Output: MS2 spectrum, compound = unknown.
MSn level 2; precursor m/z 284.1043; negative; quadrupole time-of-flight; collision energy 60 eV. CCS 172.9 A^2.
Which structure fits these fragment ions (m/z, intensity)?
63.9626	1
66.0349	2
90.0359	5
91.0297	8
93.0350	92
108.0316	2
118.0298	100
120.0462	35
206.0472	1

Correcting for [M-H]-, the parent compound comes out at 284.1043 + 1.0073 = 285.1116 Da.
29 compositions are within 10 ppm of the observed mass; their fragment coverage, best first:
C15H15N3O3 +0.8 ppm, 100%
C12H16FN3O4 -3.2 ppm, 100%
C10H16ClN7O +3.8 ppm, 100%
C9H16N7O2P +4.4 ppm, 100%
Candidate C15H15N3O3 preferred (+0.8 ppm, RDBE 10); candidates such as C12H16FN3O4 achieve the same coverage only with more heteroatom kinds.
Fragment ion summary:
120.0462 C7H6NO-, loss of C8H8N2O2
118.0298 C7H4NO-, loss of C8H10N2O2
93.0350 C6H5O-, loss of C9H9N3O2
91.0297 C5H3N2-, loss of C10H11NO3
90.0359 C6H4N-, loss of C9H10N2O3
These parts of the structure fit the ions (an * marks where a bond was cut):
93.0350 *Oc1ccccc1*
The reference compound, NC(=O)c1cc(C(=O)NC2CCOc3ccccc32)c[nH]1, has the formula C15H15N3O3.
